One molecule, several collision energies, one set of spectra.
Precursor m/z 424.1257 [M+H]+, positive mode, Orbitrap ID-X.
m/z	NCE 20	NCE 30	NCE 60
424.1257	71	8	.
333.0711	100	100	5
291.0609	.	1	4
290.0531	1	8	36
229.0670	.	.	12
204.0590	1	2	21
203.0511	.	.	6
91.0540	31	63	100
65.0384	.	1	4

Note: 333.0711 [C14H15N5OS2+] is the top peak at low CE, replaced by 91.0540 [C7H7+] once the energy is high.
Determine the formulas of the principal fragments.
333.0711 C14H15N5OS2+, 290.0531 C12H12N5S2+, 204.0590 C10H10N3S+, 91.0540 C7H7+
Formula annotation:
C21H21N5OS2
Output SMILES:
CC(=O)CSc1nnc(-c2sc3nc(C)cc(C)c3c2N)n1Cc1ccccc1
